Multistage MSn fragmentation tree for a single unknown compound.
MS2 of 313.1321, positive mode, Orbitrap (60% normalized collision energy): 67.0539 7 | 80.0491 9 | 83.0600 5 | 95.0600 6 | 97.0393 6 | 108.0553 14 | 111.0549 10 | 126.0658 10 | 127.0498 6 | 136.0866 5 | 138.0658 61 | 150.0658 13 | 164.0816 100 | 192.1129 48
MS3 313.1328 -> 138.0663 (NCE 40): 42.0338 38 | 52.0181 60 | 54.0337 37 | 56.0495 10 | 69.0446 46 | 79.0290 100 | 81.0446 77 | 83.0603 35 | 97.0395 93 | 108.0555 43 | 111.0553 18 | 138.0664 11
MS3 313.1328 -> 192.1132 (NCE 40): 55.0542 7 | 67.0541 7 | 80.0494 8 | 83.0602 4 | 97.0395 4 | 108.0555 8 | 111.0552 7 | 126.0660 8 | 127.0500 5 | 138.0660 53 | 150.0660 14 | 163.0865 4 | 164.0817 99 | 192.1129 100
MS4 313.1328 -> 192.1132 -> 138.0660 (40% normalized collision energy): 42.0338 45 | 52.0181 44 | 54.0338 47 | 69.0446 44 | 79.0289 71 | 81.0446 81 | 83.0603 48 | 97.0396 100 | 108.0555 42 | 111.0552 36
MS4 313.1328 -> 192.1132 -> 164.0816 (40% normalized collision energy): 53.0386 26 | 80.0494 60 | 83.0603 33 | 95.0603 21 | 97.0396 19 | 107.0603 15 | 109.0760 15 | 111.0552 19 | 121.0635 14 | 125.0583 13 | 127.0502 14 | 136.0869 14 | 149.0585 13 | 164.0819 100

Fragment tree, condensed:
C13H21N4O3S+ -(C7H13NO2S)-> C6H8N3O+
C13H21N4O3S+ -(C3H7NO2S)-> C10H14N3O+ -(C4H6)-> C6H8N3O+
C13H21N4O3S+ -(C3H7NO2S)-> C10H14N3O+ -(C2H4)-> C8H10N3O+
Ionization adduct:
[M+H]+
Based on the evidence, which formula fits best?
C13H20N4O3S
Assigned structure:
COc1nccnc1N1CCCC(NS(=O)(=O)C2CC2)C1
